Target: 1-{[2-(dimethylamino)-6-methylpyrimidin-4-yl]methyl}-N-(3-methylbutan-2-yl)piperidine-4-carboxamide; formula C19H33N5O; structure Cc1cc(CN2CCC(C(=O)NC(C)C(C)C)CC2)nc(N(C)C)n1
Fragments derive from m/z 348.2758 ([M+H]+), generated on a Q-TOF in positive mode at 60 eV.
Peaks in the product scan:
strong (>30%): 96.0810 [C6H10N+] 108.0686 [C6H8N2+] 112.0760 [C6H10NO+] 136.0873 [C7H10N3+] 138.1032 [C7H12N3+] 150.1030 [C8H12N3+] 151.1109 [C10H15O+]
medium (5-30%): 80.0499 [C5H6N+] 82.0653 [C5H8N+] 94.0658 [C6H8N+] 95.0604 [C5H7N2+] 98.0600 [C5H8NO+] 107.0609 [C6H7N2+] 123.0917 [C7H11N2+] 126.0918 [C7H12NO+] 179.1299 [C9H15N4+]
Ion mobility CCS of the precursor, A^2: 192.2
